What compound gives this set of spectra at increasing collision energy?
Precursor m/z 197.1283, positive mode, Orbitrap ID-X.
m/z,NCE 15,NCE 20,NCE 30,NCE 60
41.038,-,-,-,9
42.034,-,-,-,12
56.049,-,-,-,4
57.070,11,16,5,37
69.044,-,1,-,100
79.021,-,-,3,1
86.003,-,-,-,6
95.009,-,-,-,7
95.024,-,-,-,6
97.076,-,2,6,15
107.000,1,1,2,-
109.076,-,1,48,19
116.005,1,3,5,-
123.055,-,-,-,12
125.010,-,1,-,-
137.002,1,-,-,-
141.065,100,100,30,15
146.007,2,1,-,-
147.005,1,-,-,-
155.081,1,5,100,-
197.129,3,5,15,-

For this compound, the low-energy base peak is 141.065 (C6H9N2O2+) and the high-energy base peak is 69.044 (C3H5N2+).
Q: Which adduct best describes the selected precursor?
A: [M+H]+
Q: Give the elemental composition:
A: C10H16N2O2
Q: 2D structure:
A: CCc1c(C(=O)O)cnn1C(C)(C)C
